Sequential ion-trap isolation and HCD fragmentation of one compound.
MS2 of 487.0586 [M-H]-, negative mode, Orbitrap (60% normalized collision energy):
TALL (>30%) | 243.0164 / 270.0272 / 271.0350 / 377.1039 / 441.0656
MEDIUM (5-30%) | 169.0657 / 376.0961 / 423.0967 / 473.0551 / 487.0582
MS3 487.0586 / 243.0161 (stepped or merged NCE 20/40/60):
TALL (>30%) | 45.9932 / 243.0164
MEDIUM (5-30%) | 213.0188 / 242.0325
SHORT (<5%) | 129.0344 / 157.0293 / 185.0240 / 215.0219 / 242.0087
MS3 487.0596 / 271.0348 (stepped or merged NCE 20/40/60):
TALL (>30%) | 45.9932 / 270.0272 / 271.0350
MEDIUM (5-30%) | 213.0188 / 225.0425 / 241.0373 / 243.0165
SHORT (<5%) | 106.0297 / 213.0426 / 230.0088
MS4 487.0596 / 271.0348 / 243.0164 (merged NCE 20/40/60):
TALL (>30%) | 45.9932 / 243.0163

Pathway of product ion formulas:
C25H15N2O7S-, minus C12H8O2S gives C13H7N2O5-, minus CH2N gives C12H5NO5-
Empirical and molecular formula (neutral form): C25H16N2O7S. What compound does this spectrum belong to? PGAM1-IN-2. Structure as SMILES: O=c1c2cc([N+](=O)[O-])ccc2oc2cc(NS(=O)(=O)c3ccc(-c4ccccc4)cc3)cc(O)c12.
